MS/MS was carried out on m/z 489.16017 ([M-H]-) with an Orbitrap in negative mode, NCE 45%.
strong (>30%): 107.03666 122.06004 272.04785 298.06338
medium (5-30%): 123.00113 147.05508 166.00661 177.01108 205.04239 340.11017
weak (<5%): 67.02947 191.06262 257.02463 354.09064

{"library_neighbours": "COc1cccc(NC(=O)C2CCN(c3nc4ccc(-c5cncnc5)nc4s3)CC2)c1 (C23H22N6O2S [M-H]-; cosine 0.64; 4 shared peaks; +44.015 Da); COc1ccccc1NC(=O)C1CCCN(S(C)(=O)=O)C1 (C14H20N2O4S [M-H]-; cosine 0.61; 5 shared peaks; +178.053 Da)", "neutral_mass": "490.1675", "formula": "C26H26N4O4S", "class": "Organoheterocyclic compounds > Thienopyrimidines", "smiles": "COc1cccc(NC(=O)C2CCCN(c3nc4ccsc4c(=O)n3-c3cccc(OC)c3)C2)c1", "name": "N-(3-METHOXYPHENYL)-1-[3-(3-METHOXYPHENYL)-4-OXO-3H,4H-THIENO[3,2-D]PYRIMIDIN-2-YL]PIPERIDINE-3-CARBOXAMIDE"}
